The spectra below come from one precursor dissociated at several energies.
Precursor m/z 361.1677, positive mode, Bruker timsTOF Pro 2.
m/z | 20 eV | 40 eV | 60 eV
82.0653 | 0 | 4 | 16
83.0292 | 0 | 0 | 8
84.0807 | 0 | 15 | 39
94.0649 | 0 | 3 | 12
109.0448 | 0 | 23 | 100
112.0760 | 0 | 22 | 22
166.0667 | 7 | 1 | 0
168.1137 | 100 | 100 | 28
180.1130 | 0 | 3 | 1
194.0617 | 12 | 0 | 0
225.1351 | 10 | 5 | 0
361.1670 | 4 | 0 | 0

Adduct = [M+H]+
Fragments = 194.0617 C10H9FNO2+; 112.0760 C6H10NO+; 109.0448 C7H6F+; 94.0649 C6H8N+; 84.0807 C5H10N+; 82.0653 C5H8N+
Formula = C18H21FN4O3
Smiles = Cc1noc(C2CCN(C(=O)CNC(=O)Cc3cccc(F)c3)CC2)n1
Name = 2-(3-fluorophenyl)-N-{2-[4-(3-methyl-1,2,4-oxadiazol-5-yl)piperidin-1-yl]-2-oxoethyl}acetamide
